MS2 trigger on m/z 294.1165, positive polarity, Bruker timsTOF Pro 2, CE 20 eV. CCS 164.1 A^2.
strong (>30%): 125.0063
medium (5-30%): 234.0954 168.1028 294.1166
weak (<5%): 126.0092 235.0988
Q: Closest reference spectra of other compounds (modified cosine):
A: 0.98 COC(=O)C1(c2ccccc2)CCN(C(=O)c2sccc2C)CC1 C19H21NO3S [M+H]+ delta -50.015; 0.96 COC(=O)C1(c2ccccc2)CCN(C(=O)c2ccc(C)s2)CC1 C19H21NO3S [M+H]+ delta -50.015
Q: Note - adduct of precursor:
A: [M+H]+
Q: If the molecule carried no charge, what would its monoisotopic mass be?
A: 293.1086
Q: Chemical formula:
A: C15H19NO3S
Q: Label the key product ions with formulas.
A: 234.0954 C13H16NOS+; 168.1028 C9H14NO2+; 125.0063 C6H5OS+
Q: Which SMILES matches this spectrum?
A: COC(=O)C1C2CCCC2CN1C(=O)c1sccc1C
